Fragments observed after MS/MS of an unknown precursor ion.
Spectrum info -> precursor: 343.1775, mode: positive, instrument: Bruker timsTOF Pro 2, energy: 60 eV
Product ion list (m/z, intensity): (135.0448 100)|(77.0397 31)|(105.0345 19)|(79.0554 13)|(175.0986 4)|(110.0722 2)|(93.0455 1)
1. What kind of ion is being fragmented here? [M+H]+
2. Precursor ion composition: C18H23N4O3+
3. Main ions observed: 175.0986 C9H11N4+; 135.0448 C8H7O2+; 105.0345 C7H5O+; 79.0554 C6H7+; 77.0397 C6H5+
4. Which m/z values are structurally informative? 77.0397 = phenyl
5. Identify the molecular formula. C18H22N4O3
6. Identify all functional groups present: methoxy; tertiary amine; benzene ring; pyrrolidine
7. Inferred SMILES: COC1CC(c2nc(C3CC3)n[nH]2)N(Cc2cccc3c2OCO3)C1
